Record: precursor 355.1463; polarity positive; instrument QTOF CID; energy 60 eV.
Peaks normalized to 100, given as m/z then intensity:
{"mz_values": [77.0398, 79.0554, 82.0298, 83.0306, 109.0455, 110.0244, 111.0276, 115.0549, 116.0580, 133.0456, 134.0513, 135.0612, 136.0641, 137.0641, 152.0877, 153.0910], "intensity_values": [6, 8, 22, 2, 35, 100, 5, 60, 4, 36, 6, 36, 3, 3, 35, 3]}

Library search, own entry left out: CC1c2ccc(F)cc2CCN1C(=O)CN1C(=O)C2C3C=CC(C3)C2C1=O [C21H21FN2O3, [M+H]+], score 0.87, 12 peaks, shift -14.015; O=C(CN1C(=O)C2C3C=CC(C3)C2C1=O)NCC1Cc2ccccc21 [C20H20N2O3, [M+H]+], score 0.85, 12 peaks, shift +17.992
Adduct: [M+H]+
Based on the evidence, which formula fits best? C20H19FN2O3
Give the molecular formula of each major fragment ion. 152.0877 C9H11FN+; 137.0641 C8H8FN+; 135.0612 C9H8F+; 133.0456 C9H6F+; 109.0455 C7H6F+
What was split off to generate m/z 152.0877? C11H9NO3
Tentative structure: O=C(CN1C(=O)C2C3C=CC(C3)C2C1=O)NC1(c2ccc(F)cc2)CC1
